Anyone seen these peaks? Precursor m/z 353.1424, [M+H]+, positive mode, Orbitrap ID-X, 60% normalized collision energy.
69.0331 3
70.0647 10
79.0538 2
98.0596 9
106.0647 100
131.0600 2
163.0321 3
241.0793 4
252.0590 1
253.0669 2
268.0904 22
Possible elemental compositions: C19H20N4OS (-1.9 ppm), C20H21N2O2P (+3.0 ppm), C13H25ClF4N2S (-3.4 ppm), C12H25N4O4PS (+4.9 ppm); 37 CHNOPSFCl formulas within 5 ppm
Neutral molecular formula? C19H20N4OS
Peak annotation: 268.0904 C15H14N3S+; 163.0321 C8H7N2S+; 106.0647 C7H8N+; 98.0596 C5H8NO+; 70.0647 C4H8N+
Give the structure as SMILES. c1(Nc2ccc(CN3CCCC3=O)cc2)ncnc2sc(CC)cc12
